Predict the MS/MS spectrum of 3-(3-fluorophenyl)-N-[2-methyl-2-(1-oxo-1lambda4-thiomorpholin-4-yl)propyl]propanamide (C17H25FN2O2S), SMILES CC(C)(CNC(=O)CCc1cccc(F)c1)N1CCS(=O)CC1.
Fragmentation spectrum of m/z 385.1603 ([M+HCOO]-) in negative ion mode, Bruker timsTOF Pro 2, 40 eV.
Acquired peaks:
dominant (30-100%): 99.0142 100.0224 [C4H6NS-] 142.0688 [C7H12NS-] 166.0673 [C9H9FNO-]. intermediate (5-30%): 149.0411 [C9H6FO-] 220.1156 241.0804 263.1567 [C15H20FN2O-].
